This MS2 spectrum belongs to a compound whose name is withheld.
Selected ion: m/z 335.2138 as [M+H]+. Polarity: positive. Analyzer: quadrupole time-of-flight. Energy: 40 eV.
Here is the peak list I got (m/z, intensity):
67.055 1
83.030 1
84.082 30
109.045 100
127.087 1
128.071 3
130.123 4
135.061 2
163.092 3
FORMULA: C19H27FN2O2
SMILES: c1cc(C(NC(=O)N2CCC(OCC)CC2)C2CCC2)ccc1F
NAME: N-[cyclobutyl(4-fluorophenyl)methyl]-4-ethoxypiperidine-1-carboxamide
